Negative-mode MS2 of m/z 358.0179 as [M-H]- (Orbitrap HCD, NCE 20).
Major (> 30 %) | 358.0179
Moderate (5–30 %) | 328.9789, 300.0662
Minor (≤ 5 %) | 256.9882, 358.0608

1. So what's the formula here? C14H15Cl2N3O2S
2. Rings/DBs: 8
3. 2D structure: CCOc1c(Cl)cc(C(=O)Nc2nnc(C(C)C)s2)cc1Cl
